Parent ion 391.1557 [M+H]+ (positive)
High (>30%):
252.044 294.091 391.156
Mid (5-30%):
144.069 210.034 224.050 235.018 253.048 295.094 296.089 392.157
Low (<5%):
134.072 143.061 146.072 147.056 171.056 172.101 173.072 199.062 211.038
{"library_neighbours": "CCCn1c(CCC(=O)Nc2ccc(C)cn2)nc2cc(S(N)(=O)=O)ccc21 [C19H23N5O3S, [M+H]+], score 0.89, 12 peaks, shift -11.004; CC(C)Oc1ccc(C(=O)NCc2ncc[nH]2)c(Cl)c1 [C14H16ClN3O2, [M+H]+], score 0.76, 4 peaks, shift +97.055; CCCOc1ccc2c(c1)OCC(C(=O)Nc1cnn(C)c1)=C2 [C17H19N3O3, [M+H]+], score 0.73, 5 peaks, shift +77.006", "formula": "C17H22N6O3S", "fragments": "294.091 C13H16N3O3S+; 252.044 C10H10N3O3S+; 235.018 C10H7N2O3S+", "name": "N-(3-methyl-1H-pyrazol-5-yl)-3-(1-propyl-5-sulfamoyl-1H-1,3-benzodiazol-2-yl)propanamide", "smiles": "CCCn1c(CCC(=O)Nc2cc(C)n[nH]2)nc2cc(S(N)(=O)=O)ccc21", "instrument": "Bruker timsTOF Pro 2", "collision_energy": "20/40/60 eV combined", "ccs": "199.9"}
